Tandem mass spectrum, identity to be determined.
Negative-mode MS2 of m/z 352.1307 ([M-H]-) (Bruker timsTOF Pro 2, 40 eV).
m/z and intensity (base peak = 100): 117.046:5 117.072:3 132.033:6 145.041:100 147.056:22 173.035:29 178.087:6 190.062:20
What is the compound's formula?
C19H19N3O4
Inferred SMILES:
Cc1ccc(C(CC(=O)O)NC(=O)Cn2c(=O)[nH]c3ccccc32)cc1
